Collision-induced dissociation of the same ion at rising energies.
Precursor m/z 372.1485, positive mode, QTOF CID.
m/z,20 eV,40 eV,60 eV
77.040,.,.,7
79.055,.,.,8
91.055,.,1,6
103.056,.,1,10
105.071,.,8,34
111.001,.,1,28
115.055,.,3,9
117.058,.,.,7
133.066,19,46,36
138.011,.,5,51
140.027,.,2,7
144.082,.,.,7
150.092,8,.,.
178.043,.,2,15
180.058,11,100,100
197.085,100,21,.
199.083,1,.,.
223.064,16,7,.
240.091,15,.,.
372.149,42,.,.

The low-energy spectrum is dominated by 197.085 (C10H14ClN2+), the high-energy spectrum by 180.058 (C10H11ClN+).
1. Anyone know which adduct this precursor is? [M+H]+
2. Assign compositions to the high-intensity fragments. 240.091 C11H15ClN3O+, 223.064 C11H12ClN2O+, 197.085 C10H14ClN2+, 180.058 C10H11ClN+, 178.043 C10H9ClN+, 138.011 C7H5ClN+, 133.066 C9H9O+, 111.001 C6H4Cl+
3. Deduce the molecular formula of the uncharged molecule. C20H22ClN3O2
4. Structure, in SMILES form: O=C(NC1CCN(c2cccc(Cl)c2)C1)NC1c2ccccc2CC1O
5. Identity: 1-[1-(3-chlorophenyl)pyrrolidin-3-yl]-3-[(1R,2S)-2-hydroxy-2,3-dihydro-1H-inden-1-yl]urea
